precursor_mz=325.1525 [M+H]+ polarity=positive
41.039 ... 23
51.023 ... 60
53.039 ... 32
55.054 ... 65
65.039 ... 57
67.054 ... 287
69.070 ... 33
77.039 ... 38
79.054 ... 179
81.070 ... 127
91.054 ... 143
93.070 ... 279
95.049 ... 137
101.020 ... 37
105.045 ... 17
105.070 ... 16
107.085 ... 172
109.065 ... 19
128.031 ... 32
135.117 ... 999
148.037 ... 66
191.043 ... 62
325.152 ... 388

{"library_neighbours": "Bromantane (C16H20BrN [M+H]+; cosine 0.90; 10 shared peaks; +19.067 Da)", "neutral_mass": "324.1449", "formula": "C17H19F3N2O", "diagnostic_ions": "77.039 = phenyl", "groups": "urea; benzene ring; aryl fluoride", "smiles": "O=C(Nc1ccc(F)c(F)c1F)NC12CC3CC(CC(C3)C1)C2", "instrument": "Orbitrap ID-X, MSn scans merged into one pseudo-MS2", "collision_energy": "NCE 20/40/45/60 merged"}
